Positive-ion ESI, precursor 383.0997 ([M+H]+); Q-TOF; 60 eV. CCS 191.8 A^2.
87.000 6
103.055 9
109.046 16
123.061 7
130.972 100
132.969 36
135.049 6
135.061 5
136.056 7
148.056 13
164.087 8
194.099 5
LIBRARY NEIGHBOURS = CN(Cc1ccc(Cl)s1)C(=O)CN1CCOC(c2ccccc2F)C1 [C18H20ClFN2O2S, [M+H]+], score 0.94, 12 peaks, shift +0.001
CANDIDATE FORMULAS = C11H19F5N4OS2 (+1.0 ppm), C18H20ClFN2O2S (+1.6 ppm), C17H22Cl2F2O3 (+2.7 ppm), C11H14F4N8OS (-6.1 ppm), C19H21ClFO3P (+6.1 ppm); 175 CHNOPSFCl formulas within 10 ppm
FORMULA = C18H20ClFN2O2S
DIAGNOSTIC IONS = 109.046 = fluorobenzyl
SMILES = CN(Cc1ccc(Cl)s1)C(=O)CN1CCOC(c2ccc(F)cc2)C1
